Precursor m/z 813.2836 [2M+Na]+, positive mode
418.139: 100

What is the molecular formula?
C21H21N3O5
Instrument:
Bruker timsTOF Pro 2
Energy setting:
40 eV
CCS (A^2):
270.2
